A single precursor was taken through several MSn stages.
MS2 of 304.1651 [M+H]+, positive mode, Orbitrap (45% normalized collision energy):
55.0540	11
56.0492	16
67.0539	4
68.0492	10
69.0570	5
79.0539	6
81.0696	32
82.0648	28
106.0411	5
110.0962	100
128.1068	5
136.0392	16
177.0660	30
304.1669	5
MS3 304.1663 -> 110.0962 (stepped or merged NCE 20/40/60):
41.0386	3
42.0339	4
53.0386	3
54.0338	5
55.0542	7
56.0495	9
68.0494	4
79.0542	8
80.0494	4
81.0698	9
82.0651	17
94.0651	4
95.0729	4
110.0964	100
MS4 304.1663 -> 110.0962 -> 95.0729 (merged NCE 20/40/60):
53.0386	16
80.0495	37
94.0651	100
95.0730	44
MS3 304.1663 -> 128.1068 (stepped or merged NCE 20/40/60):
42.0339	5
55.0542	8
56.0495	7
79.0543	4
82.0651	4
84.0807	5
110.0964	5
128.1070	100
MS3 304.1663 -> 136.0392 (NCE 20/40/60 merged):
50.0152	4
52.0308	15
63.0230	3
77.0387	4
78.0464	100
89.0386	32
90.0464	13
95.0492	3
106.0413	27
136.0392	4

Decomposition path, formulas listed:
C16H22N3O3+ -(C9H10N2O3)-> C7H12N+ -(CH3)-> C6H9N+
C16H22N3O3+ -(C9H16N2O)-> C7H6NO2+
formula: C16H21N3O3
smiles: CN(C(=O)Cc1ccc([N+](=O)[O-])cc1)C1CN2CCC1CC2
